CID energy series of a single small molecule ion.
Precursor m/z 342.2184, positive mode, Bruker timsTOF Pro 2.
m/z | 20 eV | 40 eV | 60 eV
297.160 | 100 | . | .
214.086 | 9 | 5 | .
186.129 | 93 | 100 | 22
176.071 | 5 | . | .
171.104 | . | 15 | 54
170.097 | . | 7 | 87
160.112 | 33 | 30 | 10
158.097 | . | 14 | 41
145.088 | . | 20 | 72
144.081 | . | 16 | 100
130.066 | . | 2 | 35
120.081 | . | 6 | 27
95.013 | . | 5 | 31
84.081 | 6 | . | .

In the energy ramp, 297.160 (C18H21N2O2+) starts as the base peak and 144.081 (C10H10N+) ends as it.
ADDUCT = [M+H]+
FRAGMENTS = 297.160 C18H21N2O2+; 186.129 C13H16N+; 171.104 C12H13N+; 170.097 C12H12N+; 160.112 C11H14N+; 158.097 C11H12N+; 145.088 C10H11N+; 144.081 C10H10N+
FORMULA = C20H27N3O2
SMILES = Cc1ccc(NC2CCN(C(=O)c3ccoc3)CC2)c(CN(C)C)c1
NAME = N-{2-[(dimethylamino)methyl]-4-methylphenyl}-1-(furan-3-carbonyl)piperidin-4-amine
